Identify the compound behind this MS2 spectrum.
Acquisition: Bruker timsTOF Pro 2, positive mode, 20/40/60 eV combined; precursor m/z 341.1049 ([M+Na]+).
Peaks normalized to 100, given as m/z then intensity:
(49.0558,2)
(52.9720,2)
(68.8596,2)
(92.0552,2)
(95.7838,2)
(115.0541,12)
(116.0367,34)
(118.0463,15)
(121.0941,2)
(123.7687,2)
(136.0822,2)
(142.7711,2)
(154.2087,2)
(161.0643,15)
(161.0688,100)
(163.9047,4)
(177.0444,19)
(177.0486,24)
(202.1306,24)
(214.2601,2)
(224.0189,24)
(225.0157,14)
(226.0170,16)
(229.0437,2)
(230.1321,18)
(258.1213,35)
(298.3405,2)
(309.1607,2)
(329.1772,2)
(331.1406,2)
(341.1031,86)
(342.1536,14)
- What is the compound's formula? C15H18N4O2S
- SMILES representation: COc1ccc(C)nc1NC(=O)NCc1nc(C2CC2)cs1
